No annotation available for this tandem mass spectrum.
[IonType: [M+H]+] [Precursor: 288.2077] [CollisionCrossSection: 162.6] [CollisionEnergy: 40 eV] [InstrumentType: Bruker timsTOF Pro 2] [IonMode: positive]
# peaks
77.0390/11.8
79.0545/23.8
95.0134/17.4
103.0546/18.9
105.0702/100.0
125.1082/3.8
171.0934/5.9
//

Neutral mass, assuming [M+H]+: 288.2077 - 1.0073 = 287.2004 Da.
Considering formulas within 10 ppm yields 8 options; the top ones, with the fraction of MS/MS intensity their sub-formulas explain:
C17H25N3O +2.3 ppm, 100%
C7H23F2N9O +3.7 ppm, 58%
C10H22FN9 +7.7 ppm, 80%
Formula C17H25N3O matches the most product ion signal (+2.3 ppm, 7 rings plus double bonds).
Given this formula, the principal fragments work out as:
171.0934 C11H11N2+, loss of C6H15NO
105.0702 C8H9+, loss of C9H17N3O
103.0546 C8H7+, loss of C9H19N3O
79.0545 C6H7+, loss of C11H19N3O
77.0390 C6H5+, loss of C11H21N3O; phenyl
Taken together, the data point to N(Cc1cccc(COC)c1)Cc1c[nH]nc1C(C)(C)C (C17H25N3O).
